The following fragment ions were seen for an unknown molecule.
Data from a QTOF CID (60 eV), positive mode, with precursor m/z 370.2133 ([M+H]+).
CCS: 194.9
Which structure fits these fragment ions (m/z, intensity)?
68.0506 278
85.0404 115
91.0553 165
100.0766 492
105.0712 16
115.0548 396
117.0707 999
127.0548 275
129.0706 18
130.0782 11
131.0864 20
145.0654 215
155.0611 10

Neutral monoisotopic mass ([M+H]+): 370.2133 - 1.0073 = 369.2060 Da
46 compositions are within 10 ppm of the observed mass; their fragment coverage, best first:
C14H27N9OS +0.3 ppm, 100%
C21H27N3O3 +2.1 ppm, 100%
C15H28N7O2P +4.9 ppm, 100%
C14H24FN9O2 +6.3 ppm, 100%
Rather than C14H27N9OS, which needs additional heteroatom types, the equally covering C21H27N3O3 is selected (+2.1 ppm, RDBE 10).
Candidate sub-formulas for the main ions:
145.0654 C10H9O+, loss of C11H19N3O2
127.0548 C10H7+, loss of C11H21N3O3
117.0707 C9H9+, loss of C12H19N3O3
115.0548 C9H7+, loss of C12H21N3O3
100.0766 C5H10NO+, loss of C16H18N2O2
91.0553 C7H7+, loss of C14H21N3O3; benzyl/tropylium
85.0404 C3H5N2O+, loss of C18H23NO2
68.0506 C4H6N+, loss of C17H22N2O3
Substructure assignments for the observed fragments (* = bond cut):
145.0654 *C(=O)CC=Cc1ccc(*)cc1
117.0707 *c1ccc(C(C)C)cc1
115.0548 *CC=Cc1ccc(*)cc1
100.0766 *C1CC(OC)CN1*
Annotation: C1C(OC)CN(C(=O)CC=Cc2ccc(C(C)C)cc2)C1c1nnc(C)o1, C21H27N3O3
